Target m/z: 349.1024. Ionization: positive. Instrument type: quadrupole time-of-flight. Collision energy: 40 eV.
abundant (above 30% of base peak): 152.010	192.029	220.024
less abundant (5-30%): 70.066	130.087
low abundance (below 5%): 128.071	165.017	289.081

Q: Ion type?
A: [M+H]+
Q: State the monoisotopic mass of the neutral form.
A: 348.0944
Q: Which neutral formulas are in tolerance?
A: C12H20F4N2OS2 (-0.6 ppm), C17H15ClF2N4 (-0.6 ppm), C8H19F2N6O3PS (+1.8 ppm), C17H17FN2O3S (+2.1 ppm), C12H18ClFN6OS (+4.6 ppm); 109 CHNOPSFCl formulas within 10 ppm
Q: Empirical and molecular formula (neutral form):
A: C17H17FN2O3S
Q: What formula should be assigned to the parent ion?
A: C17H18FN2O3S+
Q: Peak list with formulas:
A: 289.081 C15H14FN2OS+, 220.024 C11H7FNOS+, 192.029 C10H7FNS+, 130.087 C6H12NO2+, 128.071 C6H10NO2+, 70.066 C4H8N+
Q: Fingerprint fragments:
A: 70.066 = pyrrolinium (proline/pyrrolidine immonium)
Q: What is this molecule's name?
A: methyl 1-{2-[4-(4-fluorophenyl)-1,3-thiazol-2-yl]acetyl}pyrrolidine-2-carboxylate
Q: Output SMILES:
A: COC(=O)C1CCCN1C(=O)Cc1nc(-c2ccc(F)cc2)cs1
